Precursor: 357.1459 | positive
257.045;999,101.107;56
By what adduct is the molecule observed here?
[M+H]+
Top-ranked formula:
C20H24N2S2
Class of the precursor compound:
Organoheterocyclic compounds > Benzothiepins > Dibenzothiepins
Propose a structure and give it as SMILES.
CSc1ccc2c(c1)C(N1CCN(C)CC1)Cc1ccccc1S2
Compound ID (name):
methiothepin
Instrument:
Orbitrap ID-X
Collision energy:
20% (normalized)
